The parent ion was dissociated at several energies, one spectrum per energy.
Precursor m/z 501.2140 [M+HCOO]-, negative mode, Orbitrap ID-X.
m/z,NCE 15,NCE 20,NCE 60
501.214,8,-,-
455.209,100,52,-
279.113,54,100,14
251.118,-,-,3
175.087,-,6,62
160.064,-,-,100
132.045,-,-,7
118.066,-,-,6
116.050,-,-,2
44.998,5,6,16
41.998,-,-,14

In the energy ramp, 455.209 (C27H27N4O3-) starts as the base peak and 160.064 (C9H8N2O-) ends as it.
{"fragments": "455.209 C27H27N4O3-, 279.113 C17H15N2O2-, 175.087 C10H11N2O-, 160.064 C9H8N2O-, 41.998 CNO-", "formula": "C27H28N4O3", "smiles": "Cc1ccc(CNC(=O)c2cccc(CNC(=O)Nc3ccc4c(c3)CCC(=O)N4C)c2)cc1"}
